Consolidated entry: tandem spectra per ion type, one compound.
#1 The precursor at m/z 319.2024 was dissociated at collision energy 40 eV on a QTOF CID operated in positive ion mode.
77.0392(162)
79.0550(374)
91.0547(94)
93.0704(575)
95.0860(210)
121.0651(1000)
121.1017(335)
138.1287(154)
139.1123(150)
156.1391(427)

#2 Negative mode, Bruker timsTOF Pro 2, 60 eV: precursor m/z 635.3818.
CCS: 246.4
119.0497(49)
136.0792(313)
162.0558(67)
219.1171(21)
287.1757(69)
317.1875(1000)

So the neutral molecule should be 318.1951 from 319.2024 as [M+H]+, 318.1945 from 635.3818 as [2M-H]-.
FORMULA: C18H26N2O3
FRAGMENTS: from the [M+H]+ precursor, 156.1391 C9H18NO+, 121.1017 C9H13+, 121.0651 C8H9O+, 93.0704 C7H9+, 79.0550 C6H7+
SMILES: CC(NC(=O)NC1CCOC12CCCCC2)c1cccc(O)c1
